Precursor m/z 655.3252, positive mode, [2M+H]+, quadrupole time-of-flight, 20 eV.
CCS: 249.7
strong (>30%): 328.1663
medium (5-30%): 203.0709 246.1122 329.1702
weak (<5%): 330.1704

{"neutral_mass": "327.1583", "formula": "C18H21N3O3", "smiles": "CCOc1cccc2c1OCC(C(=O)N(C)Cc1cnn(C)c1)=C2"}
